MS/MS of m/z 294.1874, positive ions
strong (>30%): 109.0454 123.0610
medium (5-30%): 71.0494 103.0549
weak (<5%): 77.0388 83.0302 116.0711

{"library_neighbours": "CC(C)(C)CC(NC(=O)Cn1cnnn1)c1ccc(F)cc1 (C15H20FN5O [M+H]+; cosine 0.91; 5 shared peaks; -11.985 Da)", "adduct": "[M+H]+", "candidate_formulas": "C10H24FN7S (+1.1 ppm), C17H24FNO2 (+3.5 ppm), C20H23NO (+7.4 ppm), C14H28FNO2S (-8.0 ppm), C12H27N3O3S (+9.6 ppm); 11 CHNOPSFCl formulas within 10 ppm", "formula": "C17H24FNO2", "fragments": "123.0610 C8H8F+, 116.0711 C5H10NO2+, 109.0454 C7H6F+, 71.0494 C4H7O+", "groups": "amide, benzene ring, aryl fluoride", "smiles": "CC(C)(C)CC(NC(=O)C1CCCO1)c1ccc(F)cc1", "instrument": "Bruker timsTOF Pro 2", "collision_energy": "40 eV", "ccs": "171.4"}
